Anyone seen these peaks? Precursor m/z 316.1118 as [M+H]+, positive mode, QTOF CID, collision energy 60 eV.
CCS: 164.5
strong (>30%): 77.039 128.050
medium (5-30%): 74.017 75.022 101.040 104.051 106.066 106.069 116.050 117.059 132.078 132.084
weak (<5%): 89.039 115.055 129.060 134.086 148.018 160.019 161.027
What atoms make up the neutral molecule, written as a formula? C16H17N3O2S
Which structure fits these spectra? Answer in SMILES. CN(C(C)(C#N)C1CC1)S(=O)(=O)c1cccc2cccnc12
